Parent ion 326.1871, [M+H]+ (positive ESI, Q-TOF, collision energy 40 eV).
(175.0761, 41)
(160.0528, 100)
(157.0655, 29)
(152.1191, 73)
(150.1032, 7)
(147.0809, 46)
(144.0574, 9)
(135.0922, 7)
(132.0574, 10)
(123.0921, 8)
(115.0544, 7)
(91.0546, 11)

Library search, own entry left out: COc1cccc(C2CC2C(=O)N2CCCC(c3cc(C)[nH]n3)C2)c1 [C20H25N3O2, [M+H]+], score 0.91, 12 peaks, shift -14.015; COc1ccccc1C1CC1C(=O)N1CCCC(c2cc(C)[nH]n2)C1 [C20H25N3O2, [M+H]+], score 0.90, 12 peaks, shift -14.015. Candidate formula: C19H23N3O2. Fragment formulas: 175.0761 C11H11O2+; 160.0528 C8H6N3O+; 157.0655 C11H9O+; 152.1191 C8H14N3+; 147.0809 C10H11O+; 144.0574 C8H6N3+; 132.0574 C7H6N3+; 91.0546 C7H7+. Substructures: amide; methoxy; benzene ring; piperidine; pyrazole. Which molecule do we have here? 1-[2-(4-methoxyphenyl)cyclopropanecarbonyl]-3-(1H-pyrazol-5-yl)piperidine. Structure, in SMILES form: COc1ccc(C2CC2C(=O)N2CCCC(c3ccn[nH]3)C2)cc1.
